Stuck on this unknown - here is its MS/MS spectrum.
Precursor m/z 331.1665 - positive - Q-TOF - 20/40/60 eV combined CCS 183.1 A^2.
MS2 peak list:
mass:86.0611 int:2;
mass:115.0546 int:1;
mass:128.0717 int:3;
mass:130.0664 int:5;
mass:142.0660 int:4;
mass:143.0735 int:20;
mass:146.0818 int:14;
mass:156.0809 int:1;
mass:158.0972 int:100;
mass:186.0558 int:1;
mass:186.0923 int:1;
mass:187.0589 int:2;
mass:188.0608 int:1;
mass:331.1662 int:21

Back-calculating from [M+H]+, 331.1665 - 1.0073 yields a neutral mass of 330.1592 Da.
Mass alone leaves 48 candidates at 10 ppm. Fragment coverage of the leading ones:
C11H22N8O2S +1.8 ppm, 95%
C18H22N2O4 +3.8 ppm, 99%
C12H23N6O3P +7.0 ppm, 95%
C13H20F2N6O2 -7.1 ppm, 95%
C11H19FN8O3 +8.5 ppm, 96%
We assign C18H22N2O4, which fits the MS/MS peaks best (+3.8 ppm; RDBE = 9).
Fragment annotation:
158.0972 C11H12N+, loss of C7H11NO4
146.0818 C6H12NO3+, loss of C12H11NO
143.0735 C10H9N+, loss of C8H14NO4
142.0660 C10H8N+, loss of C8H15NO4
130.0664 C9H8N+, loss of C9H15NO4; indolylmethyl (quinolinium)
128.0717 C6H10NO2+, loss of C12H13NO2
Fragment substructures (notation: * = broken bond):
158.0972 *Cc1c[nH]c2c(CC)cccc12
146.0818 *N1CCOC(CC(=O)O)C1
143.0735 *c1c[nH]c2c(CC)cccc12
142.0660 *c1c[nH]c2c(CC)cccc12
This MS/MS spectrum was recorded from N1(C(=O)Cc2c[nH]c3c(CC)cccc23)CCOC(CC(=O)O)C1, which has the formula C18H22N2O4.
